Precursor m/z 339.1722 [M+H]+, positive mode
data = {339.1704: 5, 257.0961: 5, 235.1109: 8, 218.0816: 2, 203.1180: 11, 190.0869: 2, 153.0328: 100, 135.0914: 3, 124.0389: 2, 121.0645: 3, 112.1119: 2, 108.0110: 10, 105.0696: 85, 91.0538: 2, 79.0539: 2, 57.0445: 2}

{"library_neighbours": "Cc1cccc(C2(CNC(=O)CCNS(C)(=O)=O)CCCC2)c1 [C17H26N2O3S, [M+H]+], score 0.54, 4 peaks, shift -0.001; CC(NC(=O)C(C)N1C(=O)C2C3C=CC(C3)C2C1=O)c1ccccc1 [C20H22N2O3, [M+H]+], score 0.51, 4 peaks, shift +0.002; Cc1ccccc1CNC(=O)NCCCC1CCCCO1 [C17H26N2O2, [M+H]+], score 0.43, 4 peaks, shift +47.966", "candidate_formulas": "C14H24F2N2O5 (-1.2 ppm), C18H19FN6 (-1.8 ppm), C15H28FO5P (-2.7 ppm), C16H28ClFO4 (-3.2 ppm), C17H26N2O3S (-4.4 ppm); 20 CHNOPSFCl formulas within 5 ppm", "formula": "C17H26N2O3S", "fragments": "235.1109 C9H19N2O3S+; 203.1180 C12H15N2O+; 153.0328 C3H9N2O3S+; 108.0110 C2H6NO2S+; 105.0696 C8H9+", "rdbe": "6", "smiles": "c1ccccc1C(C)NC(=O)CN(C1CCCCC1)S(C)(=O)=O", "instrument": "Orbitrap ID-X", "collision_energy": "NCE 15/20/30/60 merged"}
